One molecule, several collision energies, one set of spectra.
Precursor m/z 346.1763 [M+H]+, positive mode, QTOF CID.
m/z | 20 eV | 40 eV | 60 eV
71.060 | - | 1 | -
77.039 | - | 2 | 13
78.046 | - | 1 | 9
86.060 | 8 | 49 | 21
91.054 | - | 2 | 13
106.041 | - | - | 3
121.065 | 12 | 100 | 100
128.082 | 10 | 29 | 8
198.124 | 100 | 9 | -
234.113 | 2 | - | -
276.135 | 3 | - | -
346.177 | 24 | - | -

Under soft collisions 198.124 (C9H16N3O2+) leads; under hard collisions 121.065 (C8H9O+) leads.
1. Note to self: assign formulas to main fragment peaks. 198.124 C9H16N3O2+, 128.082 C5H10N3O+, 121.065 C8H9O+, 91.054 C7H7+, 86.060 C4H8NO+, 77.039 C6H5+
2. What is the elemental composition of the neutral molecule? C18H23N3O4
3. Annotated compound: 2-(4-methoxyphenyl)-1-{2-[5-(propan-2-yl)-1,2,4-oxadiazol-3-yl]morpholin-4-yl}ethan-1-one
4. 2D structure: COc1ccc(CC(=O)N2CCOC(c3noc(C(C)C)n3)C2)cc1
